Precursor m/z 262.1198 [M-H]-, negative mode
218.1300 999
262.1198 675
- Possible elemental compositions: C13H17N3O3 (+0.3 ppm), C8H18ClN7O (+3.6 ppm), C7H18N7O2P (+4.2 ppm), C8H17F4N3O2 (+5.3 ppm), C11H14FN7 (-9.1 ppm); 11 CHNOPSFCl formulas within 10 ppm
- Which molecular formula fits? C13H17N3O3
- Assign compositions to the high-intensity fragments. 218.1300 C12H16N3O-
- Functional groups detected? carboxylic acid; amide; piperidine
- Structure, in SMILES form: Cc1ccc(C(=O)N2CCCC(C)(C(=O)O)C2)nn1
- Instrument: Bruker timsTOF Pro 2
- Collision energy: 20/40/60 eV combined
- Collision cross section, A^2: 184.4
